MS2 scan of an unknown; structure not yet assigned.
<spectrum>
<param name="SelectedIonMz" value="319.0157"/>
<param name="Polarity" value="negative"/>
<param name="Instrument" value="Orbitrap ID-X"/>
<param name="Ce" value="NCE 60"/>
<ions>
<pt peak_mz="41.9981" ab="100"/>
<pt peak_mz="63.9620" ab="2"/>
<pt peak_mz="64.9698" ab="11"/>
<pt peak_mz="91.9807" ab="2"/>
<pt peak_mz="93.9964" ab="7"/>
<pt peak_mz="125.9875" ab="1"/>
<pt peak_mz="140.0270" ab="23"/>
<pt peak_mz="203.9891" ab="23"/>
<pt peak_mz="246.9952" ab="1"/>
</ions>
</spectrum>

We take [M-H]-, so the intact neutral weighs 319.0157 + 1.0073 = 320.0230 Da.
Candidate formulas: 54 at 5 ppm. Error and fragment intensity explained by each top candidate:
C8H15F2N2O3PS2 0.0 ppm, 100%
C9H15ClF2N2O2S2 -0.6 ppm, 100%
C10H13N2O6PS -0.7 ppm, 100%
C9H9FN4O6S +0.9 ppm, 99%
C11H13ClN2O5S -1.2 ppm, 100%
The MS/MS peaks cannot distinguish C11H13ClN2O5S from C10H13N2O6PS. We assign C11H13ClN2O5S (-1.2 ppm error, RDBE 6).
Peak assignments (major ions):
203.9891 C7H7ClNO2S-, loss of C4H5NO3
93.9964 CH4NO2S-, loss of C10H8ClNO3
64.9698 HO2S-, loss of C11H11ClN2O3
41.9981 CNO-, loss of C10H12ClNO4S; cyanate
Portions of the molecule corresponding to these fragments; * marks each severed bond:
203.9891 *c1cc(Cl)cc(S(=O)(=O)N(*)C)c1
93.9964 *N(C)S(*)(=O)=O
Identified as CN(CCC(=O)O)S(=O)(=O)c1cc(Cl)cc(C(N)=O)c1 (molecular formula C11H13ClN2O5S).
